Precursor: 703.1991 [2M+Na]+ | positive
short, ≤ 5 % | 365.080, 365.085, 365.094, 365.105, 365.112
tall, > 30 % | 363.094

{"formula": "C19H17FN2OS", "rdbe": "12", "instrument": "Bruker timsTOF Pro 2", "collision_energy": "20 eV", "ccs": "253.0"}
